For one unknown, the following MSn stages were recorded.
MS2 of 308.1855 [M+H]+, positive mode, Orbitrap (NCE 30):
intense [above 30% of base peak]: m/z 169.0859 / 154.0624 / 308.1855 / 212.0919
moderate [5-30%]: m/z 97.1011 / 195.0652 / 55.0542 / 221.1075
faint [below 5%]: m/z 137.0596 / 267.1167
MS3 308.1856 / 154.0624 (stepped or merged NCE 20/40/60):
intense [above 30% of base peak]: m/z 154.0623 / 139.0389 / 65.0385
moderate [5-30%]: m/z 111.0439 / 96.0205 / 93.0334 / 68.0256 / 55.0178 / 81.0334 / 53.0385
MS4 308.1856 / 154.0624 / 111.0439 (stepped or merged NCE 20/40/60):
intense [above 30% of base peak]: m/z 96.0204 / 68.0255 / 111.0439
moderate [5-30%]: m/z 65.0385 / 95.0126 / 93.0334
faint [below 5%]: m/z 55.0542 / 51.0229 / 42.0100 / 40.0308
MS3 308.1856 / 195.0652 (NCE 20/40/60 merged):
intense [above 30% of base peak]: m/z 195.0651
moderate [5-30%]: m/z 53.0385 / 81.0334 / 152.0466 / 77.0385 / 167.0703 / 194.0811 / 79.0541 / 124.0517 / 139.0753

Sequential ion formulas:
C17H26NO4+, minus C9H16NO gives C8H10O3+, minus C2H3O gives C6H7O2+
C17H26NO4+, minus C7H15N gives C10H11O4+
Q: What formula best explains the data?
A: C17H25NO4
Q: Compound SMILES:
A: c1(OC)c(OC)cc(C(=O)NC2CCC(C)CC2)cc1OC
